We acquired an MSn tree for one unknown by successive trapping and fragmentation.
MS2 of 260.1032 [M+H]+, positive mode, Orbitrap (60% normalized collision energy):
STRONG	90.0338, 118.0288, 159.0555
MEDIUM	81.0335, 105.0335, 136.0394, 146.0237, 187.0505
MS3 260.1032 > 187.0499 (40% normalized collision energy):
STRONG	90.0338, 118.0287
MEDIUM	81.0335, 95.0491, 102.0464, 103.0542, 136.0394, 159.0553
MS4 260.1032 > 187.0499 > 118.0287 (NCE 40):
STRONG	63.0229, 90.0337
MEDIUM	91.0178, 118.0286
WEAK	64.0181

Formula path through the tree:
C13H14N3O3+ -(C3H7NO)-> C10H7N2O2+ -(C3H3NO)-> C7H4NO+
FORMULA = C13H13N3O3
SMILES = Cc1nnc(-c2cccc(C(=O)N3CC(O)C3)c2)o1
